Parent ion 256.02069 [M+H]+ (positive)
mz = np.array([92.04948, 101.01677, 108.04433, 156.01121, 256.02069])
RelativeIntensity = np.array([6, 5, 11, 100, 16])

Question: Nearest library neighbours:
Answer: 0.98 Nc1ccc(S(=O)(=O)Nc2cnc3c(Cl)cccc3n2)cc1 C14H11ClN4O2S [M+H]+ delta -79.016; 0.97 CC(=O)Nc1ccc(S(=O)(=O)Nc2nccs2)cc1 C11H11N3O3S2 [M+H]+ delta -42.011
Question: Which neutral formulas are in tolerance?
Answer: C9H9N3O2S2 (-0.8 ppm), C14H3F2NO2 (+0.9 ppm), C7H11FNO4PS (+1.5 ppm), C7H3F2N7S (-1.8 ppm); 14 CHNOPSFCl formulas within 5 ppm
Question: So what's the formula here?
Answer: C9H9N3O2S2
Question: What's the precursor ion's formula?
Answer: C9H10N3O2S2+
Question: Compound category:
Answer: Benzenoids > Benzene and substituted derivatives > Benzenesulfonamides
Question: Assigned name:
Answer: sulfathiazole
Question: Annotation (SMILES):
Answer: Nc1ccc(S(=O)(=O)Nc2nccs2)cc1
Question: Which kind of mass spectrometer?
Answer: Orbitrap ID-X
Question: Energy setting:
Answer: 20% (normalized)
